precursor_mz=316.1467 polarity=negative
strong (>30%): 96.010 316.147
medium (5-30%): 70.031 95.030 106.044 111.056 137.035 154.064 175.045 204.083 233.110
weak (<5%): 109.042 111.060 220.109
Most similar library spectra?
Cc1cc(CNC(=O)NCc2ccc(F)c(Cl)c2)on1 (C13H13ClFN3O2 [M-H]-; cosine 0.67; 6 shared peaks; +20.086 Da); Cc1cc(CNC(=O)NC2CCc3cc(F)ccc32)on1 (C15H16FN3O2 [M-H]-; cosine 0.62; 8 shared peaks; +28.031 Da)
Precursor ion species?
[M-H]-
Which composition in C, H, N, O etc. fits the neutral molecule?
C17H20FN3O2
Q: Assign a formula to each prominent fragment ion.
233.110 C13H14FN2O-, 204.083 C12H11FNO-, 154.064 C6H8N3O2-
Rings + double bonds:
9
What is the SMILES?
Cc1cc(CNC(=O)NC2(c3ccc(F)cc3)CCCC2)on1
Instrument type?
Bruker timsTOF Pro 2
Which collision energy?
20/40/60 eV combined
Collision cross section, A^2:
175.8
